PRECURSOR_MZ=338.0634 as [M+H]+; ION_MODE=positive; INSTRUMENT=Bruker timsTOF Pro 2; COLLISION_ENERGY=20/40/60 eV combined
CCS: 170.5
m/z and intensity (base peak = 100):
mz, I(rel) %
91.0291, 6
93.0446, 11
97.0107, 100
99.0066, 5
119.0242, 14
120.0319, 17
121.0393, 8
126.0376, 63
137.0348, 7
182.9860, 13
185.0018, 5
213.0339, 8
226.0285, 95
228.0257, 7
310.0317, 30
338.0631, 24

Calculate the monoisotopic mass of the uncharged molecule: 337.0555. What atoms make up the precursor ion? C14H16N3O3S2+. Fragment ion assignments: 310.0317 C12H12N3O3S2+; 226.0285 C8H8N3O3S+; 126.0376 C6H8NS+; 120.0319 C6H4N2O+; 97.0107 C5H5S+. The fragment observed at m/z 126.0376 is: C6H8NS+. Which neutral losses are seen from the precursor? C2H4 (ethylene) to 310.0317. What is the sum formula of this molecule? C14H15N3O3S2. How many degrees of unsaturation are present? 9. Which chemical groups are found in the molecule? sulfonamide; pyridine; thiophene. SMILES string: CCc1noc2ncc(S(=O)(=O)N(C)Cc3ccsc3)cc12.
